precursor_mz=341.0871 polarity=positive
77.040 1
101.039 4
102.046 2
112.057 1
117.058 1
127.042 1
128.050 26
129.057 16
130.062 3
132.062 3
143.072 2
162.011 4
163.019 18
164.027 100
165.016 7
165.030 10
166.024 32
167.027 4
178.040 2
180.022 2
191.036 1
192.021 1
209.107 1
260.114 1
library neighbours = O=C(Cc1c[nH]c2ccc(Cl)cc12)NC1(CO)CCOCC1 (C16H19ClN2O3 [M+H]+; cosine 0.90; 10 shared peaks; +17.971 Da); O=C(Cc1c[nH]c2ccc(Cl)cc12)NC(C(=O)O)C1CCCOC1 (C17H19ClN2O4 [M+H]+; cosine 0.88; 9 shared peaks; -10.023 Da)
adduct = [M+H]+
candidate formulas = C9H14F6N4OS (+1.7 ppm), C8H13F5N4O5 (-2.3 ppm), C16H15ClF2N2O2 (+2.4 ppm), C14H17N2O6P (-7.6 ppm); 100 CHNOPSFCl formulas within 10 ppm
formula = C16H15ClF2N2O2
precursor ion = C16H16ClF2N2O2+
fragments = 162.011 C9H5ClN+, 129.057 C9H7N+, 128.050 C9H6N+
rdbe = 9
smiles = O=C(c1ccnc2cc(Cl)ccc12)N1CCC(O)(C(F)F)CC1
instrument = Bruker timsTOF Pro 2
collision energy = 60 eV
ccs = 177.6
